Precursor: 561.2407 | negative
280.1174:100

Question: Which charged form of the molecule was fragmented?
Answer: [2M-H]-
Question: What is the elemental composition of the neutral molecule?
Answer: C12H18F3NO3
Question: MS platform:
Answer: Bruker timsTOF Pro 2
Question: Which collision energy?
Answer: 20 eV
Question: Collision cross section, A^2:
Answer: 224.3
